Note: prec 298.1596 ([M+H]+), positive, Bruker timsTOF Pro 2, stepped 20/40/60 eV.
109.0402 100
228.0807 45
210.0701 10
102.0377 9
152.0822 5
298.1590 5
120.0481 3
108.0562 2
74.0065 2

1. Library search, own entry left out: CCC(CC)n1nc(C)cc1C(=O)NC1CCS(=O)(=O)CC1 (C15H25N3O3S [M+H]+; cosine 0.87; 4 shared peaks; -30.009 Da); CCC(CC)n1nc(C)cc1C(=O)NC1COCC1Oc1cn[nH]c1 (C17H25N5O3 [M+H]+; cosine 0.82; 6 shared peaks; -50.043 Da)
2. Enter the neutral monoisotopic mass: 297.1511
3. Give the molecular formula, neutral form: C14H23N3O2S
4. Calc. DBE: 5
5. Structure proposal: CCC(CC)n1nc(C)cc1C(=O)N1CC[S+]([O-])CC1
